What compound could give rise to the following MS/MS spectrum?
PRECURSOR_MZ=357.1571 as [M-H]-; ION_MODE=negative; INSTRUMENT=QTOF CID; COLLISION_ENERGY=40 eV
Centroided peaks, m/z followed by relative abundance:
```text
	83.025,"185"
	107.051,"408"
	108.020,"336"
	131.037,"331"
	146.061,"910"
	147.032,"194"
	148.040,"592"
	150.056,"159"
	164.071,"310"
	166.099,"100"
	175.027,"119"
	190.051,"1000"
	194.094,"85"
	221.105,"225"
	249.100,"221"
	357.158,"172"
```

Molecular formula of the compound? C18H22N4O4
Assigned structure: COc1cccc(C(=O)NCC(=O)Nc2cnn(CC3CCCO3)c2)c1
Which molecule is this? 2-[(3-methoxyphenyl)formamido]-N-{1-[(oxolan-2-yl)methyl]-1H-pyrazol-4-yl}acetamide
